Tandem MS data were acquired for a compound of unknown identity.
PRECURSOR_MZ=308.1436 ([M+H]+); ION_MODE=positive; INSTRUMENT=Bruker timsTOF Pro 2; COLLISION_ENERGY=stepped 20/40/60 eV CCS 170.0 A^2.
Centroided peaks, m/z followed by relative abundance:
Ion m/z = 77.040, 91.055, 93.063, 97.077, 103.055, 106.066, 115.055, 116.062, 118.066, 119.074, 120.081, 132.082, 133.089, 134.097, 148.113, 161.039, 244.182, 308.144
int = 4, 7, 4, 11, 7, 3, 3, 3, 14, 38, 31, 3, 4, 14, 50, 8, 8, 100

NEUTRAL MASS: 307.1354
PRECURSOR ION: C15H22N3O2S+
FRAGMENTS: 148.113 C10H14N+, 134.097 C9H12N+, 120.081 C8H10N+, 119.074 C8H9N+, 118.066 C8H8N+
DIAGNOSTIC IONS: 91.055 = benzyl/tropylium; 77.040 = phenyl
FORMULA: C15H21N3O2S
RDBE: 7
GROUPS: aniline nitrogen; sulfonamide; benzene ring; pyrazole
SMILES: O=S(=O)(Nc1cc(CC)ccc1CC)c1c(C)cnn1C
NAME: N-(2,5-diethylphenyl)-1,4-dimethyl-1H-pyrazole-5-sulfonamide
